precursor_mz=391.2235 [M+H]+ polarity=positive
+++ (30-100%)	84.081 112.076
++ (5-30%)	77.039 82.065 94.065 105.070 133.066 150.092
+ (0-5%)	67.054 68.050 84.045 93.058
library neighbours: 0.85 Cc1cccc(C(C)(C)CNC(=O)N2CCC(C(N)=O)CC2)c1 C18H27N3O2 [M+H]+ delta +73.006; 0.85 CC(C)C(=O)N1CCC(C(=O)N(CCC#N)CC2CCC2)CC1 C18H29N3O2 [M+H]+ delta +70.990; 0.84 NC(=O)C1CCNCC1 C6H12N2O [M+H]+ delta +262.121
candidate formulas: C18H31FN2O6 (-1.0 ppm), C22H26N6O (-1.5 ppm), C21H30N2O5 (+1.9 ppm), C16H31ClN6O3 (+4.1 ppm), C11H32Cl2N10O (+6.3 ppm); 63 CHNOPSFCl formulas within 10 ppm
formula: C21H30N2O5
precursor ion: C21H31N2O5+
fragments: 112.076 C6H10NO+, 94.065 C6H8N+, 84.081 C5H10N+
diagnostic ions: 84.081 = tetrahydropyridinium (piperidine type); 77.039 = phenyl
smiles: CC(C)(C)C(=O)N1CCC(C(=O)NC(C)(COc2ccccc2)C(=O)O)CC1
instrument: Bruker timsTOF Pro 2
collision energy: 60 eV
ccs: 191.3
